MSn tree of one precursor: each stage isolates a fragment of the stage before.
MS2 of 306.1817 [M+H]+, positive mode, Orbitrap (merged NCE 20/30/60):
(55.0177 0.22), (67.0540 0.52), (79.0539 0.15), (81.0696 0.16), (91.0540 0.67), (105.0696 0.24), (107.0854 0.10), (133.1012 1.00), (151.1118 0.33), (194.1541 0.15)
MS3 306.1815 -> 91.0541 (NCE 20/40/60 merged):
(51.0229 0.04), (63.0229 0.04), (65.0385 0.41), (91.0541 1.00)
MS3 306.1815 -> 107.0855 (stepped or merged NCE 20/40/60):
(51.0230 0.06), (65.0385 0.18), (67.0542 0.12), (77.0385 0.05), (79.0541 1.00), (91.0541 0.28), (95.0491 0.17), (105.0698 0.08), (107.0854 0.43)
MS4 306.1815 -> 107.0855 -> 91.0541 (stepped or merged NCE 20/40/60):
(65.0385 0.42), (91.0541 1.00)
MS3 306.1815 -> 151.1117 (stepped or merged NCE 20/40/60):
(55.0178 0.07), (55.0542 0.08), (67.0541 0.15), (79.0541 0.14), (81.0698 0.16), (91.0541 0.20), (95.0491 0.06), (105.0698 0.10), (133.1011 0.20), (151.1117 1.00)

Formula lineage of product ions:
C16H24N3O3+ -(C9H17N3O3)-> C7H7+
C16H24N3O3+ -(C8H13N3O3)-> C8H11+ -(CH4)-> C7H7+
C16H24N3O3+ -(C6H9N3O2)-> C10H15O+
- Identify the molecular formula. C16H23N3O3
- Candidate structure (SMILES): O=C(NCCn1ccc(=O)[nH]c1=O)C1CC1C1CCCCC1
